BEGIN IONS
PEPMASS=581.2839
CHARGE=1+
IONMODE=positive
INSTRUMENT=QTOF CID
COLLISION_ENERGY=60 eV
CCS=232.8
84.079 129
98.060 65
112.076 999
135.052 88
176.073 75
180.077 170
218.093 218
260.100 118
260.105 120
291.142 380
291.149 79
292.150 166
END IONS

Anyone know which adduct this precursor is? [2M+H]+. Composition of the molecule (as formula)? C14H18N4O3. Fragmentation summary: 260.105 C13H14N3O3+; 218.093 C11H12N3O2+; 180.077 C8H10N3O2+; 112.076 C6H10NO+; 98.060 C5H8NO+. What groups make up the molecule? amide; lactam; pyrimidine. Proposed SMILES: CN1C(=O)CCC1CNC(=O)c1cc(=O)[nH]c(C2CC2)n1.
